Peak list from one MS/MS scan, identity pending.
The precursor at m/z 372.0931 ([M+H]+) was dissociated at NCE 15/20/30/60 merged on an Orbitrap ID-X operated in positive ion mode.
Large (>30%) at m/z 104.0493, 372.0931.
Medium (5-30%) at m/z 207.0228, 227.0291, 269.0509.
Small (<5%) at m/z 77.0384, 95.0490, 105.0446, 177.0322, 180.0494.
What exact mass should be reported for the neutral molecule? 371.0857. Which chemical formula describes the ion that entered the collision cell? C17H12F6N3+. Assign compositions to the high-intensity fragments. 269.0509 C10H7F6N2+; 104.0493 C7H6N+. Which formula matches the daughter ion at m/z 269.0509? C10H7F6N2+. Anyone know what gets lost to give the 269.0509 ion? C7H5N. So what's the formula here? C17H11F6N3. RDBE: 11. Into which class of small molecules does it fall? 1,3,5-triazines. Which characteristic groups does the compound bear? benzene ring, trifluoromethyl. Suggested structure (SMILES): c1ccccc1C1=NC(C(F)(F)F)(C(F)(F)F)N=C(c2ccccc2)N1.
